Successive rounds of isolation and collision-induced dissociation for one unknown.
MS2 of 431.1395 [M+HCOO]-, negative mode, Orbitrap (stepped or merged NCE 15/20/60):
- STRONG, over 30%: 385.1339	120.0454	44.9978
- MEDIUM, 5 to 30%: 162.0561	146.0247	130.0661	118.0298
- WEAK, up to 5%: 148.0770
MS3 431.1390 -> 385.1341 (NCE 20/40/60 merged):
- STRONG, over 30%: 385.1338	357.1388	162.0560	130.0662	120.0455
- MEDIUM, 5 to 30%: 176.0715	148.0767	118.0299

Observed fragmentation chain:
C20H23N4O5S- -(CH2O2)-> C19H21N4O3S-
- Chemical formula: C19H22N4O3S
- Putative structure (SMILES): O=C(CN1C(=O)C(C)Oc2ccccc21)NC1CCN(c2nccs2)CC1
